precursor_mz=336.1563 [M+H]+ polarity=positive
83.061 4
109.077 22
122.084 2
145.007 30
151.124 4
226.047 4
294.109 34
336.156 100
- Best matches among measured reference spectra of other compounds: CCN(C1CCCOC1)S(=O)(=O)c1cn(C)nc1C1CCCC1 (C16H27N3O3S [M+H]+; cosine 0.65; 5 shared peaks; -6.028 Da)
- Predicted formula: C14H23F2N3O2S
- Can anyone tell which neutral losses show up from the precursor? C3H6 (propene) to 294.109
- Degrees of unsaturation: 4
- What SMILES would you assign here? CC(C)N(CC(F)F)S(=O)(=O)c1cn(C)nc1C1CCCC1
- Which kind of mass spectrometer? Bruker timsTOF Pro 2
- Collision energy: 20/40/60 eV combined
